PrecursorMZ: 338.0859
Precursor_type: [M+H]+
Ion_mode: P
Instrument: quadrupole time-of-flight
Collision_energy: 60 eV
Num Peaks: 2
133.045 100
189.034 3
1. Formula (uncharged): C16H16FNO4S
2. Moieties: amide, sulfone, benzene ring, furan, aryl fluoride
3. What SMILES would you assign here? c1(-c2ccc(C(=O)NCC3CCS(=O)(=O)C3)o2)ccc(F)cc1
